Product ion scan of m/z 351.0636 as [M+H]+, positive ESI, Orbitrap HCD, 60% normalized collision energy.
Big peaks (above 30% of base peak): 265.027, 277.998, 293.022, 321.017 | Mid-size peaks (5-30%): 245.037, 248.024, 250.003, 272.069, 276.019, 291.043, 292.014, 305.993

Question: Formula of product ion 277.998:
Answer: C13H7ClO5+
Question: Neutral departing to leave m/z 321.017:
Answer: C2H6
Question: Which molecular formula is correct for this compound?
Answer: C17H15ClO6
Question: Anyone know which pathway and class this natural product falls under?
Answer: Polyketides > Aromatic polyketides > Griseofulvins
Question: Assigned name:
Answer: Dehydrogriseofulvin
Question: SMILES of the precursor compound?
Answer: COC1=CC(=O)C=C(C)C12Oc1c(Cl)c(OC)cc(OC)c1C2=O
